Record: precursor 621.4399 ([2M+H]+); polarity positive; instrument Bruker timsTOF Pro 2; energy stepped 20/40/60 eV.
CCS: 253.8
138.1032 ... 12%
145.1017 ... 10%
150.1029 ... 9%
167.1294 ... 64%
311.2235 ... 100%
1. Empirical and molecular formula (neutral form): C19H26N4
2. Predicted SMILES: C1CCc2nnc(CNC3CCCCc4ccccc43)n2CC1
